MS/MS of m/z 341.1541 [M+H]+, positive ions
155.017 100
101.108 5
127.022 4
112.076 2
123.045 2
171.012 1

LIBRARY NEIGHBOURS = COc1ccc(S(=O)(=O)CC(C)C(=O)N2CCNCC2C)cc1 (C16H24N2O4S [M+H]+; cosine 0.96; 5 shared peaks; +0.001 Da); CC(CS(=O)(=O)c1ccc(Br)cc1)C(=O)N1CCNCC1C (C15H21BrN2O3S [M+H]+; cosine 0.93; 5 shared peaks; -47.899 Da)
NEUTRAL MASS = 340.1457
FORMULA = C16H24N2O4S
SMILES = COc1ccc(S(=O)(=O)CC(C)C(=O)N2CCNC(C)C2)cc1
NAME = 3-(4-methoxybenzenesulfonyl)-2-methyl-1-(3-methylpiperazin-1-yl)propan-1-one
INSTRUMENT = Bruker timsTOF Pro 2
COLLISION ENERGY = 40 eV
CCS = 179.5
